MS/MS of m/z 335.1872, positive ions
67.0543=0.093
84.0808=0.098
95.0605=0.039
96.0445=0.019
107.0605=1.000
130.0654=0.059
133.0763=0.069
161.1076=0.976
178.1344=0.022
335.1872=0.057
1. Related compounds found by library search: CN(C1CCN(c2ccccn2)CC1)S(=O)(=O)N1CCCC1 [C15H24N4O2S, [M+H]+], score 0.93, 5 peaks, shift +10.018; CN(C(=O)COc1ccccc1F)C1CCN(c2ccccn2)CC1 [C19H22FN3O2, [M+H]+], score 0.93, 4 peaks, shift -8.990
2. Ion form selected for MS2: [M+H]+
3. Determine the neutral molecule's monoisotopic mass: 334.1794
4. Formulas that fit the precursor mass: C20H22N4O (+1.7 ppm), C9H25ClF2N8O (-2.6 ppm), C10H20F2N10O (+2.9 ppm), C20H30S2 (+3.1 ppm), C19H27ClN2O (-3.8 ppm); 17 CHNOPSFCl formulas within 5 ppm
5. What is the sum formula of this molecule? C20H22N4O
6. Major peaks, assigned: 161.1076 C10H13N2+, 133.0763 C8H9N2+, 130.0654 C9H8N+, 107.0605 C6H7N2+, 95.0605 C5H7N2+, 84.0808 C5H10N+, 67.0543 C5H7+
7. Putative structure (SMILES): N#Cc1ccc(CCC(=O)NCC2CCCN2c2ccccn2)cc1
8. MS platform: Orbitrap ID-X
9. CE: NCE 45
